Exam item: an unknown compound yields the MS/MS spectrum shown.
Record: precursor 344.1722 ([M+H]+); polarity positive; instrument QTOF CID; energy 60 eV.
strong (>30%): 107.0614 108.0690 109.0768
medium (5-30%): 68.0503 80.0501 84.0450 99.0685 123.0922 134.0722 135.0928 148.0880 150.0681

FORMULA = C17H21N5O3
SMILES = Cc1cc(C(=O)N2CCOC(C)C2c2nc(C3CC3)no2)nc(C)n1
